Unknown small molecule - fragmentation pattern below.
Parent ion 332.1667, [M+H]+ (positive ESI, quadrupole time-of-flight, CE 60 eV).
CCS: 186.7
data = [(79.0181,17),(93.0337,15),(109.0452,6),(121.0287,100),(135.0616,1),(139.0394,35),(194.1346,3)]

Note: [M+H]+ assumed; M = 332.1667 - 1.0073 = 331.1594 Da.
Of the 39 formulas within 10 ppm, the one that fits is C19H22FNO3 (+3.2 ppm, RDBE 9).
Sub-formulas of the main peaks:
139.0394 C7H7O3+, loss of C12H16FN
121.0287 C7H5O2+, loss of C12H18FNO
109.0452 C7H6F+, loss of C12H17NO3; fluorobenzyl
93.0337 C6H5O+, loss of C13H18FNO2
79.0181 C5H3O+, loss of C14H20FNO2
Substructure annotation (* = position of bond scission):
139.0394 *Cc1cc(C(=O)O)c(C)o1
121.0287 *Cc1cc(C(*)=O)c(C)o1
109.0452 *Cc1ccccc1F
93.0337 *Cc1cc(*)c(C)o1
Formula C19H22FNO3 - structure Cc1oc(CN2CCC(Cc3ccccc3F)CC2)cc1C(=O)O.
